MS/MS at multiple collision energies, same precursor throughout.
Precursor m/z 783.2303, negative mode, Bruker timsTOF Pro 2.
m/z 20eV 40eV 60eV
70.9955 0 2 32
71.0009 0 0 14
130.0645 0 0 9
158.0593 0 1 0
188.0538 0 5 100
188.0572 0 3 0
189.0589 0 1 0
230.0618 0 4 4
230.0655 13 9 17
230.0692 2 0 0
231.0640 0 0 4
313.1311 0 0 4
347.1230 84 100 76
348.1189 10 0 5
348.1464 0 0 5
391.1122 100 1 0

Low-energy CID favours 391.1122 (C22H19N2O3S-), whereas high-energy CID favours 188.0538 (C11H10NS-).
ADDUCT: [2M-H]-
FRAGMENTS: 391.1122 C22H19N2O3S-, 347.1230 C21H19N2OS-, 230.0655 C13H12NOS-, 188.0538 C11H10NS-
FORMULA: C22H20N2O3S
SMILES: C1C(C(=O)O)c2ccccc2CN1C(=O)Cc1csc(Cc2ccccc2)n1
